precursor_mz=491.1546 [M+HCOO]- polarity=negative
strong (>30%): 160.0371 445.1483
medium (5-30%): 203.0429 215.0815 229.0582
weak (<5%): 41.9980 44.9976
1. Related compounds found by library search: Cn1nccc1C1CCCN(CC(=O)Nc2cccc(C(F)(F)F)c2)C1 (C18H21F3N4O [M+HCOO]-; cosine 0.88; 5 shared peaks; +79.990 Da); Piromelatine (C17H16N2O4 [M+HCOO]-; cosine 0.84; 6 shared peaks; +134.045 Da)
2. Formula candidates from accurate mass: C22H21F3N4O3 (-0.4 ppm), C17H27N4O8P (-0.6 ppm), C17H33ClFN2O4PS (-1.6 ppm), C19H22F4N4O4 (-3.0 ppm); 117 CHNOPSFCl formulas within 5 ppm
3. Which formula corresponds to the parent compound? C22H21F3N4O3
4. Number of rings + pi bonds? 13
5. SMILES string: O=C(NCCn1nc(-c2ccc(OCC)cc2)ccc1=O)Nc1ccc(C(F)(F)F)cc1
6. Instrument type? Orbitrap ID-X
7. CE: 15% (normalized)
